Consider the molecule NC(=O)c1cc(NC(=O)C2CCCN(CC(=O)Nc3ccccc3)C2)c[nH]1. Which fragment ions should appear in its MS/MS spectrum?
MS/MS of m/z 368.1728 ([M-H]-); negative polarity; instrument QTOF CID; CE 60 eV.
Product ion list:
m/z 81.0462(28.1);92.0508(100.0);93.0448(6.1);106.0418(3.3);107.0250(11.2);123.0450(3.6);133.0411(4.6);147.0553(3.0);149.0728(35.9);175.0875(2.6);204.1172(3.1).
CCS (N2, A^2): 191.8
